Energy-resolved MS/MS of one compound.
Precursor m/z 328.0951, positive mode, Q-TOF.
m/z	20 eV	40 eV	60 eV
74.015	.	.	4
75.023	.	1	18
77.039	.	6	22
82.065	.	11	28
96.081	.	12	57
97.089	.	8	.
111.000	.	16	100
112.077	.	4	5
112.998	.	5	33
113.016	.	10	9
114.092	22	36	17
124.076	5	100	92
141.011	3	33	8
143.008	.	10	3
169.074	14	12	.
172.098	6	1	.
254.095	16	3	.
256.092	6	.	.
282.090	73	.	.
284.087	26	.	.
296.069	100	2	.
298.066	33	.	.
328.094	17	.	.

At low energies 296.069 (C14H15ClNO4+) dominates the spectrum; 111.000 (C6H4Cl+) does so at high energies.
{"adduct": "[M+H]+", "formula": "C15H18ClNO5", "smiles": "COCC1(C(=O)O)CCCN1C(=O)COc1cccc(Cl)c1"}
